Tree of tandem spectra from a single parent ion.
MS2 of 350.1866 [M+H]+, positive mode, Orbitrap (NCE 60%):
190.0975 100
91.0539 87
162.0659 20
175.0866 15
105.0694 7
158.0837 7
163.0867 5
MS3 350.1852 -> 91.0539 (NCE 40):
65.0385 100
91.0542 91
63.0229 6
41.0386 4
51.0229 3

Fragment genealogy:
C21H24N3O2+ -(C14H17N3O2)-> C7H7+
Formula	C21H23N3O2
Smiles	Cc1cc(=O)c(-c2noc(C(c3ccccc3)C(C)C)n2)c2n1CCC2
